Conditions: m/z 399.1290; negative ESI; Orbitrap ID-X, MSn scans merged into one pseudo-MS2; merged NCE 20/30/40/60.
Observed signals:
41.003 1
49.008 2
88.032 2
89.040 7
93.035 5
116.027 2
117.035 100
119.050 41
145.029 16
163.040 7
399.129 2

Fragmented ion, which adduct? [M-H]-. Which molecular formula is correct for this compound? C18H24O10. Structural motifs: ester, phenol, alcohol, glycoside, benzene ring. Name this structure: Regaloside H. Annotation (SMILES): O=C(C=Cc1ccc(O)cc1)OC(CO)COC1OC(CO)C(O)C(O)C1O. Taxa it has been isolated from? Lilium pensylvanicum, Lilium mackliniae and others.
